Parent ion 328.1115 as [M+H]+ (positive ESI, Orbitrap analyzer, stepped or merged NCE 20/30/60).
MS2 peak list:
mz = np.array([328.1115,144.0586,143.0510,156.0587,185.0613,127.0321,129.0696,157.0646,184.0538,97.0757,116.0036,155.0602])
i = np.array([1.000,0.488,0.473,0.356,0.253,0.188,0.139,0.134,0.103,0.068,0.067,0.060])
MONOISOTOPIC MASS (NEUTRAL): 327.1041. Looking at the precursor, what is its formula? C17H18N3O2S+. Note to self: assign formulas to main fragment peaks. 156.0587 C6H10N3S+; 144.0586 C5H10N3S+; 143.0510 C5H9N3S+. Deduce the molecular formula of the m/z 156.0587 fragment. C6H10N3S+. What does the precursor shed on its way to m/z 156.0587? C11H8O2. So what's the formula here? C17H17N3O2S. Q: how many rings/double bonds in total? 11. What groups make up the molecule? amide; benzene ring. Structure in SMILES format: CC(C)c1nnc(NC(=O)COc2ccc3ccccc3c2)s1.
